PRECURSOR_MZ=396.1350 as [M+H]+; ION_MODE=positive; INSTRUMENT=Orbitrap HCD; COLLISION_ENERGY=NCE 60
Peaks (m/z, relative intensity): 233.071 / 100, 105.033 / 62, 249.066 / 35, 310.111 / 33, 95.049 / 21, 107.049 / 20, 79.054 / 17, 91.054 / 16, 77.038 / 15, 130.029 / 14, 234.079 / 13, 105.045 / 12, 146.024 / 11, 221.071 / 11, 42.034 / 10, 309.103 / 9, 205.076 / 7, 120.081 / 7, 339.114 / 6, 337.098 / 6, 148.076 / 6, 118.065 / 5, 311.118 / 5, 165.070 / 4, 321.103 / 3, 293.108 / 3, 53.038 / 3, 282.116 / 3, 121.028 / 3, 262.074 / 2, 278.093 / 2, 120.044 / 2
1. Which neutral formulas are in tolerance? C13H28ClFNO7P (+0.3 ppm), C13H28ClF2N3O2S2 (-0.6 ppm), C16H19ClFN7O2 (+1.1 ppm), C24H17N3O3 (+1.9 ppm), C12H26FNO10S (+4.0 ppm); 73 CHNOPSFCl formulas within 5 ppm
2. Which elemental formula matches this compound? C24H17N3O3
3. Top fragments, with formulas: 249.066 C15H9N2O2+; 233.071 C15H9N2O+; 105.033 C7H5O+
4. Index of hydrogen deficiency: 18
5. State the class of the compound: Organoheterocyclic compounds / Pyrimidodiazepines
6. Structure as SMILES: CN1C(=O)c2ccccc2-n2c(nc3ccccc3c2=O)C12OC2c1ccccc1
